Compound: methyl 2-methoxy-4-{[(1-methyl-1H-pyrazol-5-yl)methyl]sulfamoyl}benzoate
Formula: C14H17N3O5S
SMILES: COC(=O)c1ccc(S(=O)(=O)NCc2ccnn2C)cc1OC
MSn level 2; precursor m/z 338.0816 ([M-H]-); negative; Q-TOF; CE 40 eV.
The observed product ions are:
0-5%: 91.019 108.021 121.030 156.022 228.079 258.084
5-30%: 81.046 135.009 136.016 174.035 229.019
30-100%: 150.033 165.056 167.035 181.051
CCS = 179.9
